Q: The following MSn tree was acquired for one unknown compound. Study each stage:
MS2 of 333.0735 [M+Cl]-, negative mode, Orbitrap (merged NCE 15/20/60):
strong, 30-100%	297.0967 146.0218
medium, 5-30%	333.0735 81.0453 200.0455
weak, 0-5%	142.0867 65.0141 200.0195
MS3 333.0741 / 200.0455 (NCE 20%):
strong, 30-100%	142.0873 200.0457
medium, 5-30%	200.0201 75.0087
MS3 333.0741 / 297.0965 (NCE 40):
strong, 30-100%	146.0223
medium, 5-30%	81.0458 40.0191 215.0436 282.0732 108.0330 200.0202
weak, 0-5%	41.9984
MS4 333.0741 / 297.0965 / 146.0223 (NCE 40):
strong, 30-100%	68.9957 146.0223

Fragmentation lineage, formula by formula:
C13H13ClF3N4O-, minus ClH gives C13H12F3N4O-, minus C7H9N3O gives C6H3F3N-
{"formula": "C13H13F3N4O", "smiles": "Cc1cc(C(=O)NC(C)c2ccc(C(F)(F)F)nc2)n[nH]1"}
